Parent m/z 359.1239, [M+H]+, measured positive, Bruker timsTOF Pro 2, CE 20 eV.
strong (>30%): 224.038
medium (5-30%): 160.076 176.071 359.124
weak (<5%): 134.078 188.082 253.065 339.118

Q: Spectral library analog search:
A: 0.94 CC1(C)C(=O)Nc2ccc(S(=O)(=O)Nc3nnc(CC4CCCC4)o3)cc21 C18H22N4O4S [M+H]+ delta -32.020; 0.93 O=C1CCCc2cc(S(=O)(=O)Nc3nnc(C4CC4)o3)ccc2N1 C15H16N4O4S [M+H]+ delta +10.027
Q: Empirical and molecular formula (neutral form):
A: C16H20F2N2O3S
Q: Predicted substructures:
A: lactam, sulfonamide, benzene ring, piperidine
Q: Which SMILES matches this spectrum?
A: c1cc(N2CCCC2=O)ccc1S(=O)(=O)N1CCC(F)(F)C(C)C1
